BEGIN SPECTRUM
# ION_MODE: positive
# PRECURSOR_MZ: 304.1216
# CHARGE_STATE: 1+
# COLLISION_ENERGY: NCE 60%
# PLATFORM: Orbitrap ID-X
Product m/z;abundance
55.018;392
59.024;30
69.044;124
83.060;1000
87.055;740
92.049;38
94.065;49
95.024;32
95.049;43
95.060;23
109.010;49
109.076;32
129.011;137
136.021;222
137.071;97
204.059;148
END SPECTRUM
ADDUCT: [M+H]+
NEUTRAL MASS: 303.1154
PRECURSOR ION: C14H18N5OS+
FRAGMENTS: 87.055 C3H7N2O+, 83.060 C4H7N2+, 55.018 C3H3O+
FORMULA: C14H17N5OS
RDBE: 9
GROUPS: amide; aniline nitrogen; benzene ring; pyrazole
SMILES: c1cccc(NC(=S)NNC(=O)CCn2cc(C)cn2)c1
